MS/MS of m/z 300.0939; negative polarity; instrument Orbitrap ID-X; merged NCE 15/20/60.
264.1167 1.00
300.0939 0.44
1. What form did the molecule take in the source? [M+Cl]-
2. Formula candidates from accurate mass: C12H21ClFNO2 (+0.1 ppm), C13H19N3OS (-1.5 ppm), C10H17F2N3O3 (+2.6 ppm); 5 CHNOPSFCl formulas within 5 ppm
3. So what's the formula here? C13H19N3OS
4. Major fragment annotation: 264.1167 C13H18N3OS-
5. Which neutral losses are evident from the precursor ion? ClH (hydrogen chloride) to 264.1167
6. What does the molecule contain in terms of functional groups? alcohol, thiophene, pyrimidine
7. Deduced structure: CC(C)(C)CC(O)CNc1ncnc2ccsc12
8. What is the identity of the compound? 4,4-dimethyl-1-({thieno[3,2-d]pyrimidin-4-yl}amino)pentan-2-ol
